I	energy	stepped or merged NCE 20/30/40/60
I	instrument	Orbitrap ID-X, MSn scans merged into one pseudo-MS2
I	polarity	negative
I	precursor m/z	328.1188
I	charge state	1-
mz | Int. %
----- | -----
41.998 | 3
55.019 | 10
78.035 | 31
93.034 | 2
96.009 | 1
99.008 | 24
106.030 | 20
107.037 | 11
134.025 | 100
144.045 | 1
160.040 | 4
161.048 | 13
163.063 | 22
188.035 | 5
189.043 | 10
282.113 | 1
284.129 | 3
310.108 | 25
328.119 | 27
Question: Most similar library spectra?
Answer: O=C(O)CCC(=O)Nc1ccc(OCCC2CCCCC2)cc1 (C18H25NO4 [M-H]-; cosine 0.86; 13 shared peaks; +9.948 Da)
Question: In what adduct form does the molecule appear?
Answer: [M-H]-
Question: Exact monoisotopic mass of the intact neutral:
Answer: 329.1263
Question: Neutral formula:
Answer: C18H19NO5
Question: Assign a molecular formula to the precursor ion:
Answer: C18H18NO5-
Question: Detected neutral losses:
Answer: H2O (water) to 310.108
Question: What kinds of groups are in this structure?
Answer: carboxylic acid, amide, benzene ring
Question: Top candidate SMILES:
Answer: O=C(O)CCC(=O)Nc1ccc(OCCOc2ccccc2)cc1
Question: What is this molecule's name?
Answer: 4-oxo-4-[4-(2-phenoxyethoxy)anilino]butanoic acid
